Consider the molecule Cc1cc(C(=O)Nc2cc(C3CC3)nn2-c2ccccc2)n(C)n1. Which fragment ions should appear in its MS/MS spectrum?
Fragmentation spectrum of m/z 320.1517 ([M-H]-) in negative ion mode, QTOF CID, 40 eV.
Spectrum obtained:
| m/z | rel. int. | ion |
|---|---|---|
| 95.0616 | 57 | C5H7N2- |
| 183.0444 | 3 | C10H5N3O- |
| 224.0827 | 46 | C13H10N3O- |
| 320.1514 | 100 | C18H18N5O- |
CCS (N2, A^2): 185.3
